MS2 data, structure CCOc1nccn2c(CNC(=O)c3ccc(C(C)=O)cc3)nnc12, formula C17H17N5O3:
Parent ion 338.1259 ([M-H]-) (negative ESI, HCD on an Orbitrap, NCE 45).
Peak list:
mz <- c(41.9980, 64.0061, 90.0092, 91.0170, 92.0248, 107.0119, 108.0197, 134.0227, 162.0412, 200.0582, 218.0675, 338.1251)
intensity <- c(5, 40, 5, 26, 25, 12, 9, 100, 5, 4, 7, 5)
assignment <- c("CNO-", NA, NA, NA, NA, NA, NA, "C5H2N4O-", "C6H4N5O-", NA, "C9H8N5O2-", "C17H16N5O3-")
